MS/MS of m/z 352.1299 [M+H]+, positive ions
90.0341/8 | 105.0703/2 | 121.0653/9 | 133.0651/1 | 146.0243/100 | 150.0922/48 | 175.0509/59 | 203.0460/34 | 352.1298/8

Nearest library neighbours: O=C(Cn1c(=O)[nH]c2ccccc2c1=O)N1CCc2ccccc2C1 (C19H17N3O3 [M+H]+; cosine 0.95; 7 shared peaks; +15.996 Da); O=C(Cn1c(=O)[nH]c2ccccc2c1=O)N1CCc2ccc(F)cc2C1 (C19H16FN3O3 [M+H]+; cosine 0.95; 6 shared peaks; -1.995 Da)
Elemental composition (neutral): C19H17N3O4
SMILES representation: c12ccc(O)cc1CN(C(=O)Cn1c(=O)[nH]c3ccccc3c1=O)CC2
Instrument: Bruker timsTOF Pro 2
Collision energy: 20/40/60 eV combined
CCS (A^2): 182.0
